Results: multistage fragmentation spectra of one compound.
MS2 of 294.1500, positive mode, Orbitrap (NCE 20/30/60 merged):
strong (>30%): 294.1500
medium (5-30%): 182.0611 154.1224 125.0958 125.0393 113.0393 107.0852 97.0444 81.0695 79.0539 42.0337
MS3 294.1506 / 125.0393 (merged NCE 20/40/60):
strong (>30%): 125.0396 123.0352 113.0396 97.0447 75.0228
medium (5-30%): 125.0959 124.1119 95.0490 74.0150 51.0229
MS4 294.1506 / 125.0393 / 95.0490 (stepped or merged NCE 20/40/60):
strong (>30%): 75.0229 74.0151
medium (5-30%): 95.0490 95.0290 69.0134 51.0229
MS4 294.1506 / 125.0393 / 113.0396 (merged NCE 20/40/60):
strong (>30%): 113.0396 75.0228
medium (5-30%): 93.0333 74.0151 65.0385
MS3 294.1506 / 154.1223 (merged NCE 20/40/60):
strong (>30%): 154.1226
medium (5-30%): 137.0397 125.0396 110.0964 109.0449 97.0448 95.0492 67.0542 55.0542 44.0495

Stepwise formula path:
C16H21FNO3+, minus C9H15NO2 gives C7H6FO+, minus C gives C6H6FO+
C16H21FNO3+, minus C7H5FO2 gives C9H16NO+
{"adduct": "[M+H]+", "formula": "C16H20FNO3", "smiles": "O=C(COc1cccc(F)c1)N1CC(C2CCOCC2)C1"}
